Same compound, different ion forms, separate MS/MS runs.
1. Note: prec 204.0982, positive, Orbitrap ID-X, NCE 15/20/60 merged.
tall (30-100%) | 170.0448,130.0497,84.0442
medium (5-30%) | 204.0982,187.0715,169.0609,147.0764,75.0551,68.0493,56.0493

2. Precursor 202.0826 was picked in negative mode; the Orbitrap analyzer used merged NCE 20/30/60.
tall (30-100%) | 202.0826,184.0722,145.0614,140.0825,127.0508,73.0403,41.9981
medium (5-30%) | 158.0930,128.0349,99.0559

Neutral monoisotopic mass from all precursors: 203.0909 from 204.0982 as [M+H]+; 203.0899 from 202.0826 as [M-H]-.
Question: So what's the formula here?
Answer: C7H13N3O4
Question: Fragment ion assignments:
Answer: from the [M+H]+ precursor, 187.0715 C7H11N2O4+, 170.0448 C7H8NO4+, 130.0497 C5H8NO3+, 84.0442 C4H6NO+, 75.0551 C2H7N2O+
Question: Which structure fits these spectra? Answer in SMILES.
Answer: NCC(=O)NC(CCC(N)=O)C(=O)O
